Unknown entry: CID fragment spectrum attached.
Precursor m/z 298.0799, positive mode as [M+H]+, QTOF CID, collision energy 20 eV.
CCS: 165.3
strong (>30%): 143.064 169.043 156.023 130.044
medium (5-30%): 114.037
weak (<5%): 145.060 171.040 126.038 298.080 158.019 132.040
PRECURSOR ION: C11H16N5OS2+
FRAGMENTS: 169.043 C7H9N2OS+, 156.023 C5H6N3OS+, 143.064 C6H11N2S+, 130.044 C4H8N3S+, 114.037 C5H8NS+
FORMULA: C11H15N5OS2
RDBE: 7
SMILES: CCc1nnc(NC(=O)NCC(C)c2nccs2)s1
